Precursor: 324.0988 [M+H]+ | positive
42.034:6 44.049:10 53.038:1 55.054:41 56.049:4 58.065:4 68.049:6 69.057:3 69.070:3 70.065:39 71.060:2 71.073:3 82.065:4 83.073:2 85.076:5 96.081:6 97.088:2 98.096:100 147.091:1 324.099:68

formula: C12H16F3N3O2S
smiles: CN1CCC(NS(=O)(=O)c2cccnc2C(F)(F)F)CC1
name: N-(1-methylpiperidin-4-yl)-2-(trifluoromethyl)pyridine-3-sulfonamide
instrument: Orbitrap ID-X
collision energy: stepped or merged NCE 20/30/45/60
